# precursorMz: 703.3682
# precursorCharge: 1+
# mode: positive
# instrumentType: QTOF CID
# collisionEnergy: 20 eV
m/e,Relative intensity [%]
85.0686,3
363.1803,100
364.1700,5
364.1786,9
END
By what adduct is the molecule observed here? [2M+Na]+
Give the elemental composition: C19H24N4O2
Key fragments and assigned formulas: 363.1803 C19H24N4NaO2+
Note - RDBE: 10
